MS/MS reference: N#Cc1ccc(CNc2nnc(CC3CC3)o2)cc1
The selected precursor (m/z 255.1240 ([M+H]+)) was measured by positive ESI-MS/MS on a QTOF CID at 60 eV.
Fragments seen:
strong (>30%): 89.039 116.050
medium (5-30%): 90.034
